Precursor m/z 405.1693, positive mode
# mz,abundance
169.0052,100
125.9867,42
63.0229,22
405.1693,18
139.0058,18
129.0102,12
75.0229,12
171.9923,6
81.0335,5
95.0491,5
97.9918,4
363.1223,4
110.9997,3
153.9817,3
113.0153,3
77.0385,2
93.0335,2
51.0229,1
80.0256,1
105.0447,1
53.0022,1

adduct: [M+H]+
candidate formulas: C14H28F3N4O2PS (-0.6 ppm), C11H27ClFN8O3P (+1.0 ppm), C20H25ClN4O3 (+1.2 ppm), C14H29FN2O8S (-2.1 ppm); 72 CHNOPSFCl formulas within 5 ppm
formula: C20H25ClN4O3
fragments: 363.1223 C17H20ClN4O3+, 169.0052 C8H6ClO2+, 129.0102 C6H6ClO+, 125.9867 C6H3ClO+, 97.9918 C5H3Cl+, 81.0335 C5H5O+, 75.0229 C6H3+
smiles: CCCOc1cc(N2CCN(C(=O)c3cc(Cl)ccc3OC)CC2)nc(C)n1
instrument: Orbitrap ID-X, MSn scans merged into one pseudo-MS2
collision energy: stepped or merged NCE 20/40/45/60
